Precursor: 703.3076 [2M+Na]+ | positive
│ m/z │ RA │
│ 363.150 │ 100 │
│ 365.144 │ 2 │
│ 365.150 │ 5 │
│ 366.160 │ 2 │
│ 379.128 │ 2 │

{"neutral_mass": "340.1587", "formula": "C20H21FN2O2", "precursor_ion": "C40H42F2N4NaO4+", "instrument": "Bruker timsTOF Pro 2", "collision_energy": "40 eV", "ccs": "252.3"}
